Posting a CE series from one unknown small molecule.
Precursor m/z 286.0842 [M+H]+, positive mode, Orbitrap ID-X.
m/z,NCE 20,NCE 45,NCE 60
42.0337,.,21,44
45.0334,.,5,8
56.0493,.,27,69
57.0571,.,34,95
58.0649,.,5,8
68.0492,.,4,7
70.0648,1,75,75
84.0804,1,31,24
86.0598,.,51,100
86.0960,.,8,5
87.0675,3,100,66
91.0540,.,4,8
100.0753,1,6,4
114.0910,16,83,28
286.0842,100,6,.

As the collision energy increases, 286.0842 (C13H17ClNO4+) gives way to 86.0598 (C4H8NO+) as the dominant ion.
FRAGMENTS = 114.0910 C6H12NO+; 87.0675 C4H9NO+; 86.0598 C4H8NO+; 84.0804 C5H10N+; 70.0648 C4H8N+; 57.0571 C3H7N+; 56.0493 C3H6N+; 42.0337 C2H4N+
FORMULA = C13H16ClNO4
SMILES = O=C(O)c1ccc(OCCN2CCOCC2)c(Cl)c1
